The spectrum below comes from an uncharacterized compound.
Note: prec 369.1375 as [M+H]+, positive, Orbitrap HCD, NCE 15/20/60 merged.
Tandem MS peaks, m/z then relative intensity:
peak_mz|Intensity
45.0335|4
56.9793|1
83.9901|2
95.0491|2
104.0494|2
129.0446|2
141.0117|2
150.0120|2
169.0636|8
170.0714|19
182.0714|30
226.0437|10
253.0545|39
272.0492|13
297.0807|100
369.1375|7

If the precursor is [M+H]+, then M = 369.1375 - 1.0073 = 368.1302 Da.
Formula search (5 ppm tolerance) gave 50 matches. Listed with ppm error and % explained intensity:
C11H16N10O5 -0.8 ppm, 97%
C19H20N4O2S -1.3 ppm, 100%
C10H22FN8O2PS -1.6 ppm, 99%
Taking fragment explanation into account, C19H20N4O2S ranks highest (-1.3 ppm; RDBE 12).
MS2 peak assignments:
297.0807 C15H13N4OS+, loss of C4H8O
272.0492 C13H10N3O2S+, loss of C6H11N
253.0545 C13H9N4S+, loss of C6H12O2
226.0437 C12H8N3S+, loss of C7H13NO2
45.0335 C2H5O+, loss of C17H16N4OS
Annotation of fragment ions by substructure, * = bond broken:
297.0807 *CCN(*)C(=O)c1csc(-c2cnn(-c3ccccc3)c2)n1
226.0437 *c1csc(-c2cnn(-c3ccccc3)c2)n1
Taken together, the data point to CC1(C)COCCN1C(=O)c1csc(-c2cnn(-c3ccccc3)c2)n1 (C19H20N4O2S).
